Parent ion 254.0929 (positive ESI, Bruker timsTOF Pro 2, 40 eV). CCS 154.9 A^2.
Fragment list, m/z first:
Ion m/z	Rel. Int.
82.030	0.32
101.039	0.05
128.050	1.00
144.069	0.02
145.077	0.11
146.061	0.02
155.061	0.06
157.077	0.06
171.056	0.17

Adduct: [M+H]+
Fragments: 171.056 C10H7N2O+, 155.061 C10H7N2+, 145.077 C9H9N2+, 128.050 C9H6N+, 82.030 C4H4NO+
Formula: C14H11N3O2
Rdbe: 11
Smiles: Cc1cc(C(=O)Nc2ccc3ccccc3n2)on1
Name: 3-methyl-N-(quinolin-2-yl)-1,2-oxazole-5-carboxamide
